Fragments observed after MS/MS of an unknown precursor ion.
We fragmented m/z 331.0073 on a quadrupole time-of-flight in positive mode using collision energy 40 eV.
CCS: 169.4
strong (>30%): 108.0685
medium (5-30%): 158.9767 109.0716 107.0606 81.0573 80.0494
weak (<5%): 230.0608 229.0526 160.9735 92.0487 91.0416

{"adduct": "[M+H]+", "precursor_ion": "C13H13Cl2N2O2S+", "formula": "C13H12Cl2N2O2S", "rdbe": "8", "groups": "aniline nitrogen; sulfonamide; benzene ring; pyridine; aryl chloride", "name": "4,5-dichloro-2-methyl-N-(3-methylpyridin-2-yl)benzene-1-sulfonamide", "smiles": "Cc1cc(Cl)c(Cl)cc1S(=O)(=O)Nc1ncccc1C"}
